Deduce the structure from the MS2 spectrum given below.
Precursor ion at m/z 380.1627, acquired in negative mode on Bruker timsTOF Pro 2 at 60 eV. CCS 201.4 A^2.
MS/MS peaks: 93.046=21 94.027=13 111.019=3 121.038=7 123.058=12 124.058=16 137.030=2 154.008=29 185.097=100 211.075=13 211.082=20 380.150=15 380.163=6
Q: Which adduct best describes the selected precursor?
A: [M-H]-
Q: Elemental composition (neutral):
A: C21H23N3O4
Q: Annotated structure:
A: CC(C)c1cccc(-c2ccc(C(=O)N3CCCC4(C3)NC(=O)NC4=O)o2)c1
